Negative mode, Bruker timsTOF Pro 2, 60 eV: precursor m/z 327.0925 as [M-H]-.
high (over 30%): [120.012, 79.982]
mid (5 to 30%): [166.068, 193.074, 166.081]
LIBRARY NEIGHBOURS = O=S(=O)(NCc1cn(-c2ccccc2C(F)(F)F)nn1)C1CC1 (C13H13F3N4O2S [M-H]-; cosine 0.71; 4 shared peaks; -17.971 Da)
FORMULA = C16H16N4O2S
FRAGMENTS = 120.012 C3H6NO2S-; 79.982 H2NO2S-
SMILES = O=S(=O)(NCc1cn(-c2cccc3ccccc23)nn1)C1CC1
